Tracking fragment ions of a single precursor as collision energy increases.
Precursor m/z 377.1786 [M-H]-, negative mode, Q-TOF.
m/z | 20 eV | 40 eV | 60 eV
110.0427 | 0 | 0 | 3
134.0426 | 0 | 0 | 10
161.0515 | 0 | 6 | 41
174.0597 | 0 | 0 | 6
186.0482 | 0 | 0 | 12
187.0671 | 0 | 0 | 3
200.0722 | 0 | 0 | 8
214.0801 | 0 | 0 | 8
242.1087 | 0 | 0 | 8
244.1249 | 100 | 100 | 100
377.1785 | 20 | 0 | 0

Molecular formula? C22H23FN4O
Report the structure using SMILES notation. c1ccc(F)cc1-c1cnc(C2CCCCN2C(=O)Cc2ccc(C)nc2)[nH]1
